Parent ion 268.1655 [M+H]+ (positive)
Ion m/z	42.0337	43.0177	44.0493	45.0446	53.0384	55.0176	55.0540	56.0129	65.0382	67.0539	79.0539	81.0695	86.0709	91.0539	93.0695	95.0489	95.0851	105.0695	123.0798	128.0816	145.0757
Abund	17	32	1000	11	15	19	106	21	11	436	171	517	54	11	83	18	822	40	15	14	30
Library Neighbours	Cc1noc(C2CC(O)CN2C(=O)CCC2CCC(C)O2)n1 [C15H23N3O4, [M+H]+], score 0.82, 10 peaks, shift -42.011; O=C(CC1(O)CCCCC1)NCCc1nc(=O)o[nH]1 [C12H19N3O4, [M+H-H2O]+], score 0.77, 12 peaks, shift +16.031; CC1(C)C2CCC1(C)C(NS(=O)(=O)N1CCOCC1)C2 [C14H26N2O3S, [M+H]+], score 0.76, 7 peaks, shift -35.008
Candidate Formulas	C13H21N3O3 (-0.3 ppm), C11H23F2N3S (+0.6 ppm), C8H22ClN7O (+2.9 ppm), C7H22N7O2P (+3.6 ppm), C10H22FN3O4 (-4.5 ppm)
Formula	C13H21N3O3
Fragments	95.0851 C7H11+, 93.0695 C7H9+, 86.0709 C3H8N3+, 81.0695 C6H9+, 79.0539 C6H7+, 67.0539 C5H7+, 55.0540 C4H7+, 44.0493 C2H6N+
Smiles	Cc1nc(CN(C)C(=O)CC2CCCCC2O)no1
Instrument	Orbitrap ID-X
Collision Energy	60% (normalized)
